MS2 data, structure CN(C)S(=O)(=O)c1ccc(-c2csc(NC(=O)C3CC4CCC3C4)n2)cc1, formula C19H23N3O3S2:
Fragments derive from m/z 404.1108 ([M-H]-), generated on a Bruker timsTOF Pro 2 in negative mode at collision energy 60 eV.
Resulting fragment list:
major (over 30%) | 163.088 174.026 296.099
moderate (5 to 30%) | 173.018 189.013 201.013 281.030
minor (up to 5%) | 269.089
